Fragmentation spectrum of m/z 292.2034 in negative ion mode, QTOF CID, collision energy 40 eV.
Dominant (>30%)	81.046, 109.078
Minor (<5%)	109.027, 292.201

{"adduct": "[M-H]-", "candidate_formulas": "C9H27N9S (-1.1 ppm), C16H27N3O2 (+1.2 ppm), C13H28FN3O3 (-2.7 ppm), C15H32ClNO2 (-5.0 ppm), C9H24FN9O (+6.5 ppm); 8 CHNOPSFCl formulas within 10 ppm", "formula": "C16H27N3O2", "fragments": "109.078 C6H9N2-, 81.046 C4H5N2-", "smiles": "C(=O)(NC1CCC(OC(C)C)CC1)c1cc(CCC)n[nH]1"}
